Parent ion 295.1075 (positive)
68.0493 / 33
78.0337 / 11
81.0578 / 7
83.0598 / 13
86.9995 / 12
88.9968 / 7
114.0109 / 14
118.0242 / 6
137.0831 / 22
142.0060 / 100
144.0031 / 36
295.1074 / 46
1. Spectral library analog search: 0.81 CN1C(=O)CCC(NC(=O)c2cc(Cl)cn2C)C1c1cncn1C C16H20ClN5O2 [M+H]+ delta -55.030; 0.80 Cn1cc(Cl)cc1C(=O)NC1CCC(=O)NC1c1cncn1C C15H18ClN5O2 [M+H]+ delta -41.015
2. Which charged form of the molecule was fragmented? [M+H]+
3. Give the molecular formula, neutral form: C12H15ClN6O
4. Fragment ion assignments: 142.0060 C6H5ClNO+, 137.0831 C6H9N4+, 114.0109 C5H5ClN+, 83.0598 C4H7N2+, 68.0493 C4H6N+
5. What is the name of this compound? 4-chloro-1-methyl-N-[(3R,4S)-4-(1H-1,2,3-triazol-1-yl)pyrrolidin-3-yl]-1H-pyrrole-2-carboxamide
6. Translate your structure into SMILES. N1CC(NC(=O)c2cc(Cl)cn2C)C(n2ccnn2)C1
7. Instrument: Bruker timsTOF Pro 2
8. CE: stepped 20/40/60 eV
9. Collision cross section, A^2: 166.4
